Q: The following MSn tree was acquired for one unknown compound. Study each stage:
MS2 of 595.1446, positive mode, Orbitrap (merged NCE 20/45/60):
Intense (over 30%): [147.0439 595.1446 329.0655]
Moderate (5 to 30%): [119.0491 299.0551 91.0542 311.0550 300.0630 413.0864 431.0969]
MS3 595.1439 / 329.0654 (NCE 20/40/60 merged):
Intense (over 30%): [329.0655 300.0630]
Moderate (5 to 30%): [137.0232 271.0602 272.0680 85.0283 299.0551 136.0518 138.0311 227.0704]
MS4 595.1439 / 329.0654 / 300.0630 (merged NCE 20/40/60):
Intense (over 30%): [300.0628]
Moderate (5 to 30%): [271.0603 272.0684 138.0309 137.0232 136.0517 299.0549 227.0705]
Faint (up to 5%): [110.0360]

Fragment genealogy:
C30H27O13+, minus C13H14O6 gives C17H13O7+, minus CHO gives C16H12O6+
adduct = [M+H]+
formula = C30H26O13
class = Phenylpropanoids and polyketides > Flavonoids
np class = Shikimates and Phenylpropanoids / Flavonoids / Flavones
smiles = O=C(C=Cc1ccc(O)cc1)OC1C(c2c(O)cc(O)c3c(=O)cc(-c4ccc(O)c(O)c4)oc23)OC(CO)C(O)C1O
name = Orientin-2''-O-p-trans-coumarate
